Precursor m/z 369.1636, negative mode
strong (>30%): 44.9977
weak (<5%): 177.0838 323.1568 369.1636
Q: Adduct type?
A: [M+HCOO]-
Q: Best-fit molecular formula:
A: C17H22F2N2O2
Q: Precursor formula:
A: C18H23F2N2O4-
Q: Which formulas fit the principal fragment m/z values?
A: 323.1568 C17H21F2N2O2-
Q: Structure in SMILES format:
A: c12ccccc1OCCC2CNC(=O)NC1CCC(F)(F)CC1
Q: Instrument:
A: Orbitrap ID-X
Q: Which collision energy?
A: NCE 20%
